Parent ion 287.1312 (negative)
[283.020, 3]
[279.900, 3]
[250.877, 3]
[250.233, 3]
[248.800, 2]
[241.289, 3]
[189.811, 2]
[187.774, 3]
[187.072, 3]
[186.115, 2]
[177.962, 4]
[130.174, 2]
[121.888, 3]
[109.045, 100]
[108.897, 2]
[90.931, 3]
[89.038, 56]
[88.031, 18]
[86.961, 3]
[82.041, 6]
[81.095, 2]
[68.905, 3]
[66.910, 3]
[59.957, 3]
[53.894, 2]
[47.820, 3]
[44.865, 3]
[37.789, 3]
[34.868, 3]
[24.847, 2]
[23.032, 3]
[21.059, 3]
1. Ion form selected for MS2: [M-H]-
2. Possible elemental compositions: C15H17FN4O (-0.6 ppm), C7H21FN6O3S (+1.7 ppm), C16H26Cl2 (-9.3 ppm); 24 CHNOPSFCl formulas within 10 ppm
3. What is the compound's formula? C15H17FN4O
4. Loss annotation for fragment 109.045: C8H10N4O
5. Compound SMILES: Cn1nncc1C(=O)NC1(Cc2cccc(F)c2)CCC1
6. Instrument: Bruker timsTOF Pro 2
7. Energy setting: 60 eV
8. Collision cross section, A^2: 187.0
